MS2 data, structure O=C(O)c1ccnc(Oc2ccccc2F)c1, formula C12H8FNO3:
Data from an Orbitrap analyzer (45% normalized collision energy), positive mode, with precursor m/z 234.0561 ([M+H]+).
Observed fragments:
66.0338,669
94.0287,74
104.0130,90
115.0542,69
122.0237,123
122.0400,70
140.0342,999
141.0573,80
142.0651,67
164.0507,56
170.0601,109
186.0550,112
188.0507,105
206.0612,86
214.0498,56
234.0560,439
